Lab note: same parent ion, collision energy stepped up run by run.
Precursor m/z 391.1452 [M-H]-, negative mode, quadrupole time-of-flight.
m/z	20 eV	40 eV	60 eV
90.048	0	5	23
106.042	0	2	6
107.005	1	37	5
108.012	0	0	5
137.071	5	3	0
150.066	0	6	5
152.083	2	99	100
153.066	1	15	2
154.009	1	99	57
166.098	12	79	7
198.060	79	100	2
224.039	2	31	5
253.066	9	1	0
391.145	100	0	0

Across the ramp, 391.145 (C18H23N4O4S-) is the base peak at the low end and 152.083 (C7H10N3O-) at the high end.
Annotate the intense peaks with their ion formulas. 224.039 C10H10NO3S-; 198.060 C9H12NO2S-; 166.098 C8H12N3O-; 152.083 C7H10N3O-; 90.048 C7H6-. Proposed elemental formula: C18H24N4O4S. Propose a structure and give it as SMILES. CCNS(=O)(=O)c1ccc(CC(=O)N2CCCC(c3nc(C)no3)C2)cc1.
